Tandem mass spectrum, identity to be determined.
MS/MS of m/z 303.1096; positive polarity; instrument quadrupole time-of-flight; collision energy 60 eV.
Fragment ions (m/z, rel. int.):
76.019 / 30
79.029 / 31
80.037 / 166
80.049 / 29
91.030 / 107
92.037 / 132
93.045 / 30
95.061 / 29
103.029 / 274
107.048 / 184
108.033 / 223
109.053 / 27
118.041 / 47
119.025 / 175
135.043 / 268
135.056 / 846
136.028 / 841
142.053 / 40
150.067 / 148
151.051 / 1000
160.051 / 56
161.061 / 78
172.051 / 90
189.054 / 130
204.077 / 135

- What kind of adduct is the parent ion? [M+H]+
- What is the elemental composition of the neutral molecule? C14H14N4O4
- What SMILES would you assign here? COc1ccc(-c2noc(CCN3C(=O)CCC3=O)n2)cn1
- Name: 1-{2-[3-(6-methoxypyridin-3-yl)-1,2,4-oxadiazol-5-yl]ethyl}pyrrolidine-2,5-dione
